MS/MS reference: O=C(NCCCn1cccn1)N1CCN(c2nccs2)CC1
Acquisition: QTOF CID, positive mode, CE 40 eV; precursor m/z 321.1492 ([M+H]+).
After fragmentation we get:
253.112 4 C11H17N4OS+
196.055 23 C8H10N3OS+
170.075 61 C7H12N3S+
154.045 6 C6H8N3S+
153.049 11 C7H9N2S+
152.082 64 C7H10N3O+
127.087 2 C6H11N2O+
127.033 35 C5H7N2S+
109.077 100 C6H9N2+
100.022 3
99.056 2 C4H7N2O+
81.045 13 C4H5N2+
